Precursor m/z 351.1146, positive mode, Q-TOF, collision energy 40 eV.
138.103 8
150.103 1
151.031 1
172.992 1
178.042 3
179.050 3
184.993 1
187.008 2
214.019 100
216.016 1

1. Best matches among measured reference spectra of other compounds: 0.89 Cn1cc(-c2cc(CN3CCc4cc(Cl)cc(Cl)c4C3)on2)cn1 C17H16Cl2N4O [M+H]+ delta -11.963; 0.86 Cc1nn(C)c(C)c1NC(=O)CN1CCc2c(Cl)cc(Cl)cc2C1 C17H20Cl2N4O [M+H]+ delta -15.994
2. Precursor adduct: [M+H]+
3. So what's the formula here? C17H20Cl2N4
4. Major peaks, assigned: 214.019 C10H10Cl2N+, 138.103 C7H12N3+
5. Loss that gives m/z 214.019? C7H11N3
6. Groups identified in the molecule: tertiary amine, benzene ring, aryl chloride
7. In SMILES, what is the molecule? Clc1cc(Cl)c2c(c1)CCN(Cc1nnc3n1CCCCC3)C2
8. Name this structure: 6,8-dichloro-2-({5H,6H,7H,8H,9H-[1,2,4]triazolo[4,3-a]azepin-3-yl}methyl)-1,2,3,4-tetrahydroisoquinoline
